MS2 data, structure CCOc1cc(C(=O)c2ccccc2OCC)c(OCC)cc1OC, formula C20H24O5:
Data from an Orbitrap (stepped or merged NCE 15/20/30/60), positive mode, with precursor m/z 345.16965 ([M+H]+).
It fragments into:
intense [above 30% of base peak]: [149.05936 [C9H9O2+]]
moderate [5-30%]: [345.16885 [C20H25O5+]; 223.09645 [C12H15O4+]; 195.06502 [C10H11O4+]; 167.03372; 131.04885 [C9H7O+]; 121.06444 [C8H9O+]; 121.02809 [C7H5O2+]; 103.05386 [C8H7+]; 93.06953 [C7H9+]]
faint [below 5%]: [167.06989 [C9H11O3+]; 135.04372 [C8H7O2+]; 111.04373; 107.04881 [C7H7O+]; 95.04878 [C6H7O+]; 91.05387 [C7H7+]; 65.03827 [C5H5+]; 55.01761]
